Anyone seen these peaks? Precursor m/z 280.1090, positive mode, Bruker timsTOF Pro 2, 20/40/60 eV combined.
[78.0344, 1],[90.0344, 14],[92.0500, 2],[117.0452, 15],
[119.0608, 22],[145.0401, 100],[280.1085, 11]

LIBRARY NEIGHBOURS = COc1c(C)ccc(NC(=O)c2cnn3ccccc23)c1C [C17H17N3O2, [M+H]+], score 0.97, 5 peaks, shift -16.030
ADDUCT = [M+H]+
FORMULA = C16H13N3O2
FRAGMENTS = 145.0401 C8H5N2O+, 119.0608 C7H7N2+, 117.0452 C7H5N2+
SMILES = O=C(Nc1cccc2c1CCO2)c1cnn2ccccc12
